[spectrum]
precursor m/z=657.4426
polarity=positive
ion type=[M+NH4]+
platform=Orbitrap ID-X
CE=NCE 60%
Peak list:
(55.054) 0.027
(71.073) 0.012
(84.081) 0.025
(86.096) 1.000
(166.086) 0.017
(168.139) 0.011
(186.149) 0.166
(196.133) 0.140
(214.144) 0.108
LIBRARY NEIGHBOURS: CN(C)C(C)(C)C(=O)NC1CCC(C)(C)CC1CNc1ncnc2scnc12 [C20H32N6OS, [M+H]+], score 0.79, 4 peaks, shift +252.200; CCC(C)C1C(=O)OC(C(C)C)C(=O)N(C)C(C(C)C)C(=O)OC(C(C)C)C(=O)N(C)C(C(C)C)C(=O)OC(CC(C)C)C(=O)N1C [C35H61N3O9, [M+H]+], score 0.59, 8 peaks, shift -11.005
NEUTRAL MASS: 639.4095
FORMULA: C33H57N3O9
CLASS: Depsipeptides
NAME: Enniatin B
SMILES: CC(C)C1OC(=O)C(C(C)C)N(C)C(=O)C(C(C)C)OC(=O)C(C(C)C)N(C)C(=O)C(C(C)C)OC(=O)C(C(C)C)N(C)C1=O
